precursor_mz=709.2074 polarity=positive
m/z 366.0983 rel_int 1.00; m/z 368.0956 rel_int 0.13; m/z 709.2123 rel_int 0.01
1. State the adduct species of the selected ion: [2M+Na]+
2. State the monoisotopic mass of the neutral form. 343.1088
3. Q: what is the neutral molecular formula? C18H18ClN3O2
4. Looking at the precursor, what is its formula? C36H36Cl2N6NaO4+
5. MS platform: Bruker timsTOF Pro 2
6. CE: 20 eV
7. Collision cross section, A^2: 260.3
